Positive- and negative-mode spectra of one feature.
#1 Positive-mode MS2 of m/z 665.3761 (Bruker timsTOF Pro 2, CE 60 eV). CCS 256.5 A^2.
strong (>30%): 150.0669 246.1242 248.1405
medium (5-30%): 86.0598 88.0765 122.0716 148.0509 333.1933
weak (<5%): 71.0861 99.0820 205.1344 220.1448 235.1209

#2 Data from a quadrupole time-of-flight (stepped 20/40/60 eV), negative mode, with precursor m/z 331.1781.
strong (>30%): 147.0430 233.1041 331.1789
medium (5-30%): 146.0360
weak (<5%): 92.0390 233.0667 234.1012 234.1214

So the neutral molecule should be 332.1844 from 665.3761 as [2M+H]+, 332.1854 from 331.1781 as [M-H]-.
Candidate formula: C17H24N4O3. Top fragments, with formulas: from the [2M+H]+ precursor, 248.1405 C13H18N3O2+, 246.1242 C13H16N3O2+, 150.0669 C7H8N3O+, 148.0509 C7H6N3O+, 88.0765 C4H10NO+. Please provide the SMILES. CCC(C)Cc1nc(-c2cc(CN3CCOCC3)c[nH]c2=O)no1.
